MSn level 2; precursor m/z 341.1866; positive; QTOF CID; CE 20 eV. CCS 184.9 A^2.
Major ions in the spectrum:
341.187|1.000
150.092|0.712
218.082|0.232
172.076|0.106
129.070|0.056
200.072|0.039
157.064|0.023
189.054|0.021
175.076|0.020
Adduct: [M+H]+
Formula: C20H24N2O3
Smiles: CCn1c(C)cc(C(=O)N2CC(C(=O)O)C(c3ccccc3)C2)c1C
